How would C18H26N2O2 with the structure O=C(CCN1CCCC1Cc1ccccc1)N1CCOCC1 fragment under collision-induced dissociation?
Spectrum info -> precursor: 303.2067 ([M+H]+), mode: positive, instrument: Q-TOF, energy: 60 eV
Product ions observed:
(70.0659) 5.9 | (79.0552) 2.4 | (82.0662) 6.7 | (83.0737) 3.9 | (91.0548) 100.0 | (105.0705) 8.4 | (115.0549) 6.5 | (117.0703) 9.1 | (128.0627) 2.4 | (129.0706) 4.0 | (130.0780) 2.1 | (131.0858) 2.8 | (145.1014) 2.1 | (174.1285) 8.7
